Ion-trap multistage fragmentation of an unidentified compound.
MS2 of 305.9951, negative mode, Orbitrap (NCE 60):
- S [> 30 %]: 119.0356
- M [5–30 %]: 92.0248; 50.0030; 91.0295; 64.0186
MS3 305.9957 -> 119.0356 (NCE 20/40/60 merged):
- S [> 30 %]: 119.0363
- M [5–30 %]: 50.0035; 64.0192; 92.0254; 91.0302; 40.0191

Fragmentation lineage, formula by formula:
C12H6Cl2N5O- -(C7H3Cl2NO)-> C5H3N4-
What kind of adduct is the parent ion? [M-H]-. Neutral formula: C12H7Cl2N5O. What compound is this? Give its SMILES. O=C(Nc1ccc(Cl)c(Cl)c1)c1ccc2nncn2n1. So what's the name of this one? N-(3,4-dichlorophenyl)-[1,2,4]triazolo[4,3-b]pyridazine-6-carboxamide.
